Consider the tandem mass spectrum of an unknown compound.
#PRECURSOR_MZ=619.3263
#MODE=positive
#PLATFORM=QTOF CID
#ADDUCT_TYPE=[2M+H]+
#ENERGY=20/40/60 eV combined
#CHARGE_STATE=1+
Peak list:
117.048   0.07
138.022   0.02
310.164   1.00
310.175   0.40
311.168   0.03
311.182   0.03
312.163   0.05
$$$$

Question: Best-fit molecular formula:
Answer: C17H19N5O
Question: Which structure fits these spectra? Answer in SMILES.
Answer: CN(CC1CCc2nccn2C1)C(=O)c1cccc2nccn12
